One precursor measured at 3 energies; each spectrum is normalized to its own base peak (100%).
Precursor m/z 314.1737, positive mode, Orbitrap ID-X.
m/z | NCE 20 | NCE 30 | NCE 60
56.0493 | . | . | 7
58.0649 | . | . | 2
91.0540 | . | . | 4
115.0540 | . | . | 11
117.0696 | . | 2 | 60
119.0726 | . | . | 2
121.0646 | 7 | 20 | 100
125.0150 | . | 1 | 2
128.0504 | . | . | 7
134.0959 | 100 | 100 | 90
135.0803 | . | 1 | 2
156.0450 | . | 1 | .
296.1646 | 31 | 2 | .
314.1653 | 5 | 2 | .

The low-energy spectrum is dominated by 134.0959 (C9H12N+), the high-energy spectrum by 121.0646 (C8H9O+).
In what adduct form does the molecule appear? [M+H]+. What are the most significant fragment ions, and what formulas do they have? 296.1646 C19H22NO2+; 134.0959 C9H12N+; 121.0646 C8H9O+; 117.0696 C9H9+; 115.0540 C9H7+. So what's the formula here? C19H23NO3. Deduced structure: COc1ccc(CCC(=O)NCC(C)(O)c2ccccc2)cc1.
